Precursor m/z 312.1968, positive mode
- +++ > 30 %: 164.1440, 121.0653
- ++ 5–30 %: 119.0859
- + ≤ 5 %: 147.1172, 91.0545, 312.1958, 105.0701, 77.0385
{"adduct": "[M+H-H2O]+", "formula": "C20H27NO3", "fragments": "164.1440 C11H18N+; 147.1172 C11H15+; 121.0653 C8H9O+; 119.0859 C9H11+; 91.0545 C7H7+", "smiles": "c1cc(OC)ccc1CC(=O)NCC1(O)C2CC3CC(C2)CC1C3", "instrument": "Bruker timsTOF Pro 2", "collision_energy": "40 eV", "ccs": "180.0"}
